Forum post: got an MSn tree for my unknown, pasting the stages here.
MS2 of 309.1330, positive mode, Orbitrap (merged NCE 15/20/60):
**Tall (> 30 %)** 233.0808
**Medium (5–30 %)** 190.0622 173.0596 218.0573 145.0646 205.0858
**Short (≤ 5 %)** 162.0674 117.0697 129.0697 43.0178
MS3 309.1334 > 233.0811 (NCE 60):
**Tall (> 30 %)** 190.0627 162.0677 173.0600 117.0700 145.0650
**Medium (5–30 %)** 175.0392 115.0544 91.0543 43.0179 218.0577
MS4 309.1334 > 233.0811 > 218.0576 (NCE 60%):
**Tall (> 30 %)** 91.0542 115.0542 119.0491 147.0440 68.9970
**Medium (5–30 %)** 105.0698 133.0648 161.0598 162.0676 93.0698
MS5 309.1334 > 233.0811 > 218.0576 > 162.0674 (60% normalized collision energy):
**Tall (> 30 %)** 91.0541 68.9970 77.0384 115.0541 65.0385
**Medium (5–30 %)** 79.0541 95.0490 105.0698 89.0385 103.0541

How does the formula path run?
C16H21O6+ -(C3H8O2)-> C13H13O4+ -(CH3)-> C12H10O4+ -(C2O2)-> C10H10O2+
- What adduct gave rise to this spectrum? [M+H]+
- Elemental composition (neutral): C16H20O6
- SMILES: Oc1cc2oc(=O)c(CCOCCOC)c(C)c2cc1OC
